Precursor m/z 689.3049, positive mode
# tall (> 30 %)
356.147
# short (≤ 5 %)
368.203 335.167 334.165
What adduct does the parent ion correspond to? [2M+Na]+
What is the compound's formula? C18H23NO5
Which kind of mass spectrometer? Bruker timsTOF Pro 2
CE: 20 eV
Collision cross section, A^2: 252.4
